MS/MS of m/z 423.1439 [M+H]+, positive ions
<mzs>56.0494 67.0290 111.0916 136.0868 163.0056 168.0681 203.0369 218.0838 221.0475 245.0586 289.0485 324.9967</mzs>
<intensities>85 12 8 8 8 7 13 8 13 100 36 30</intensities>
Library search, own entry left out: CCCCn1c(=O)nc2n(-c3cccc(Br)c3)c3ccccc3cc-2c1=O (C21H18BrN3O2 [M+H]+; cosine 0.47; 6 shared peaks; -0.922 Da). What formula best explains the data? C20H19ClN8O. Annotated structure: Cc1nn(C)c(C)c1C=NNC(=O)c1nc2nc(-c3ccc(Cl)cc3)cc(C)n2n1. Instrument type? Orbitrap ID-X. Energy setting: NCE 60%.
